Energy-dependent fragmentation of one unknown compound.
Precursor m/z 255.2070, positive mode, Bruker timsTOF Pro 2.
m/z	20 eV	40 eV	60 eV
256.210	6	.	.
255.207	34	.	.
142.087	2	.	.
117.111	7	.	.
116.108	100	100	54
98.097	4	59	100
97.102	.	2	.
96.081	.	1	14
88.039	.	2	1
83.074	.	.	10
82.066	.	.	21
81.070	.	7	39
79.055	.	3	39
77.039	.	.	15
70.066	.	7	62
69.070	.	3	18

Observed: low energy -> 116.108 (C6H14NO+) base peak; high energy -> 98.097 (C6H12N+) base peak.
{"adduct": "[M+H]+", "fragments": "116.108 C6H14NO+; 98.097 C6H12N+; 96.081 C6H10N+; 82.066 C5H8N+; 81.070 C6H9+; 79.055 C6H7+; 77.039 C6H5+; 70.066 C4H8N+", "formula": "C14H26N2O2", "smiles": "O=C(NC1CCCCCC1)N1CCCC(CO)C1"}
